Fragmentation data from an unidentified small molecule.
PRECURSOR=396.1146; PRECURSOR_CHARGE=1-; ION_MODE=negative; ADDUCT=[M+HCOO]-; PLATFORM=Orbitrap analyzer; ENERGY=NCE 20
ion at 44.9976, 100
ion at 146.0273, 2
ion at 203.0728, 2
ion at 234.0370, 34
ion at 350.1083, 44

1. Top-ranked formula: C15H18FN5O2S
2. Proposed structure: COCCNC(=O)CSc1nnc2n1CCN2c1ccc(F)cc1
